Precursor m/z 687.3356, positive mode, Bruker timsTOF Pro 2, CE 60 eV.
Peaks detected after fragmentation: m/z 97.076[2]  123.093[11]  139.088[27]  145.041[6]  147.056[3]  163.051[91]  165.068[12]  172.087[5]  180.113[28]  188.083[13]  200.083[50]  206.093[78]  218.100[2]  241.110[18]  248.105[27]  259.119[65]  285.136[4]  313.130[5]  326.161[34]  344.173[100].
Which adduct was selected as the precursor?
[2M+H]+
Which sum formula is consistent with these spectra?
C17H21N5O3
Enter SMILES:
c1(C)n[nH]c(C)c1C1COCCN1C(=O)c1ccc(C(=O)NC)nc1
